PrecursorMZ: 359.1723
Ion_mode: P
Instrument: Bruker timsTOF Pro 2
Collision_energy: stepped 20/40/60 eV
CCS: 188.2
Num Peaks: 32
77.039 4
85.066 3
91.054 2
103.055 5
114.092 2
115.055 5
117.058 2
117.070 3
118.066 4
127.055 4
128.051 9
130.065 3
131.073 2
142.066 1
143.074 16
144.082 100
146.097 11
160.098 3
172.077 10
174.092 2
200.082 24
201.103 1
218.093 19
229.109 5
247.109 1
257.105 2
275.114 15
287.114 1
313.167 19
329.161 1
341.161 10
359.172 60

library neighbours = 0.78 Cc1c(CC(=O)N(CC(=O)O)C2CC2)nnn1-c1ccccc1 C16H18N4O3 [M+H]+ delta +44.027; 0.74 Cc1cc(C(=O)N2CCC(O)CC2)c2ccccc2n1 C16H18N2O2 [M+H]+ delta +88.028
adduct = [M+H]+
formula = C18H22N4O4
diagnostic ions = 77.039 = phenyl
groups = carboxylic acid, amide, benzene ring
smiles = Cc1c(CC(=O)N(CC(=O)O)C2CCOCC2)nnn1-c1ccccc1
